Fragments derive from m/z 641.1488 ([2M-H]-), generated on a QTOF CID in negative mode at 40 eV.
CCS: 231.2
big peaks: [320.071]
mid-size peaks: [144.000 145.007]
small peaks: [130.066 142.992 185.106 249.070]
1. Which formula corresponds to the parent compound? C14H15N3O4S
2. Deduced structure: Cn1cc(S(=O)(=O)N2CCCc3c(C(=O)O)cccc32)cn1
3. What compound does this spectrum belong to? 1-[(1-methyl-1H-pyrazol-4-yl)sulfonyl]-1,2,3,4-tetrahydroquinoline-5-carboxylic acid
